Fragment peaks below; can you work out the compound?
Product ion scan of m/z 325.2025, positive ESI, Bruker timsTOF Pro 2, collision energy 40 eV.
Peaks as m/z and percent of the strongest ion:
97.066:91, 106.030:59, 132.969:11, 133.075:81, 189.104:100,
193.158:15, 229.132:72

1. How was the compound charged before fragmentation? [M+H]+
2. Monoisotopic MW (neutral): 324.1950
3. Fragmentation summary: 229.132 C14H17N2O+, 133.075 C8H9N2+, 97.066 C6H9O+
4. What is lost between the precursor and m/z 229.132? C5H8N2
5. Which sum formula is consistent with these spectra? C19H24N4O
6. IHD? 10
7. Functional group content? lactam; secondary amine; pyridine
8. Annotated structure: CCN1C(=O)CC(CNC(C)c2ccccn2)C1c1cccnc1
